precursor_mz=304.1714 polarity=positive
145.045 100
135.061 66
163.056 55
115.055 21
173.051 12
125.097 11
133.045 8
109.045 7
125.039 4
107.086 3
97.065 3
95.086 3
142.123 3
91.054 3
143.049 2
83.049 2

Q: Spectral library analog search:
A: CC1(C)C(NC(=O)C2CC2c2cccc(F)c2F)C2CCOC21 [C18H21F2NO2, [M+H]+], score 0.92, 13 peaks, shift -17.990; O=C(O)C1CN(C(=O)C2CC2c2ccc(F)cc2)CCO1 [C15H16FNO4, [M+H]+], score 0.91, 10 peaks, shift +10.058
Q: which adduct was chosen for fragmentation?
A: [M+H]+
Q: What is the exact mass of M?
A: 303.1635
Q: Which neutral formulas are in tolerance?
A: C18H22FNO2 (+2.2 ppm), C8H23F2N7OS (-3.8 ppm), C18H25NOS (-5.2 ppm); 18 CHNOPSFCl formulas within 10 ppm
Q: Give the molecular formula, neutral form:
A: C18H22FNO2
Q: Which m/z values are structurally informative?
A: 109.045 = fluorobenzyl, 91.054 = benzyl/tropylium
Q: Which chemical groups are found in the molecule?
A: amide, benzene ring, aryl fluoride
Q: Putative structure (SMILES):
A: CC1(C)C(NC(=O)C2CC2c2ccc(F)cc2)C2CCOC21
Q: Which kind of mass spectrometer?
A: Bruker timsTOF Pro 2
Q: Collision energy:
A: 40 eV
Q: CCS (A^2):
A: 174.6
